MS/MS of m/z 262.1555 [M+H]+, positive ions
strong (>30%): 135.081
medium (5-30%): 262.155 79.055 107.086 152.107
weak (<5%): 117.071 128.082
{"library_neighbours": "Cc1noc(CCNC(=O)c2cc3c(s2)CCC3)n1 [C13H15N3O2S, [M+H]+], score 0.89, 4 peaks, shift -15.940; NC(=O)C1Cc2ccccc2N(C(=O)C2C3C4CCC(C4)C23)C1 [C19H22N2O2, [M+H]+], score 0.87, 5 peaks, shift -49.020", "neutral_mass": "261.1477", "formula": "C14H19N3O2", "fragments": "152.107 C9H14NO+; 135.081 C9H11O+; 107.086 C8H11+; 79.055 C6H7+", "smiles": "Cc1noc(CCNC(=O)C2C3C4CCC(C4)C23)n1", "instrument": "Bruker timsTOF Pro 2", "collision_energy": "20 eV"}
